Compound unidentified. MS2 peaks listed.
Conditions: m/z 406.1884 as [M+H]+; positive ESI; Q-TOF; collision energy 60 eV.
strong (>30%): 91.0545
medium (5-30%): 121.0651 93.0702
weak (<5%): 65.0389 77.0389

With [M+H]+ as the ion type, we get M = 406.1884 - 1.0073 = 405.1811.
Elemental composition C22H23N5O3 (+2.6 ppm, RDBE 14), picked from 105 formulas within 10 ppm.
Candidate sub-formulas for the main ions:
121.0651 C8H9O+, loss of C14H15N5O2
93.0702 C7H9+, loss of C15H15N5O3
91.0545 C7H7+, loss of C15H17N5O3; benzyl/tropylium
Cleavage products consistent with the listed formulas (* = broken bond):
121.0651 *Cc1ccccc1OC
93.0702 *Cc1ccccc1*
91.0545 *Cc1ccccc1*
Result: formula C22H23N5O3, SMILES CCCCn1c(=O)[nH]c(=O)c2c1nc(-c1ccccn1)n2Cc1ccccc1OC
Be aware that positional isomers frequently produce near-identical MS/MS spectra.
